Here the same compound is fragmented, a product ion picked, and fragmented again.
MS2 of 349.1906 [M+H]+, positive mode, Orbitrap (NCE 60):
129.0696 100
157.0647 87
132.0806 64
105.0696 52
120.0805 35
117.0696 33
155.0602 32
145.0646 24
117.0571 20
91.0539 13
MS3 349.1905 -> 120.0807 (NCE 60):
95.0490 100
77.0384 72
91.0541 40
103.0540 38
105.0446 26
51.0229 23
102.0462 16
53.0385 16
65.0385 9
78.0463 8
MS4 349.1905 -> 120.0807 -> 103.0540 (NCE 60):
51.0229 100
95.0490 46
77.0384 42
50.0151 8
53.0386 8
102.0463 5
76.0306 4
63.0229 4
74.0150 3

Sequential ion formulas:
C22H25N2O2+ -(C14H15NO2)-> C8H10N+ -(H3N)-> C8H7+
{"formula": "C22H24N2O2", "smiles": "CN(C)C(CNC(=O)COc1ccc2ccccc2c1)c1ccccc1"}
